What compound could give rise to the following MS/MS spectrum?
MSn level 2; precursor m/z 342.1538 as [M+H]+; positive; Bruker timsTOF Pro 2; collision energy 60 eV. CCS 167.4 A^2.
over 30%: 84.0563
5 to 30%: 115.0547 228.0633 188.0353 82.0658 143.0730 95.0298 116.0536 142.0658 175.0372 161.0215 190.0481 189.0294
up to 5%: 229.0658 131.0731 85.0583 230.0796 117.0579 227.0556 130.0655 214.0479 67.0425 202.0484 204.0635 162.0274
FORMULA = C15H18F3N5O
SMILES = Cn1nncc1CNC1CCN(c2cccc(OC(F)(F)F)c2)C1
NAME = N-[(1-methyl-1H-1,2,3-triazol-5-yl)methyl]-1-[3-(trifluoromethoxy)phenyl]pyrrolidin-3-amine
